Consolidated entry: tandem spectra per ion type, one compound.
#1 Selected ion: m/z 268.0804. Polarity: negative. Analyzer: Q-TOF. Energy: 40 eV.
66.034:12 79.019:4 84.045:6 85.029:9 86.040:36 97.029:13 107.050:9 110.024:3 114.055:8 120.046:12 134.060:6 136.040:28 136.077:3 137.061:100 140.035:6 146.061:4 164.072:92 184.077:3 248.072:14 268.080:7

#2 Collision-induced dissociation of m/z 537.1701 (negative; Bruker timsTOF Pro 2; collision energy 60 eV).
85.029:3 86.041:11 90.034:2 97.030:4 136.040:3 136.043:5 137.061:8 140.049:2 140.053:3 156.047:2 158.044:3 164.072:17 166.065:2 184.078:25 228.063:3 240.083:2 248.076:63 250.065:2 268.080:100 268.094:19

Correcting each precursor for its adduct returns 269.0877 from 268.0804 as [M-H]-, 269.0887 from 537.1701 as [2M-H]-.
{"formula": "C10H14F3NO4", "fragments": "from the [2M-H]- precursor, 268.080 C10H13F3NO4-, 184.078 C9H11FNO2-, 164.072 C9H10NO2-, 137.061 C8H9O2-, 86.041 C4H5FN-", "smiles": "O=C(O)C1CCC(C(=O)NCCCC(F)(F)F)O1", "name": "5-[(4,4,4-trifluorobutyl)carbamoyl]oxolane-2-carboxylic acid"}
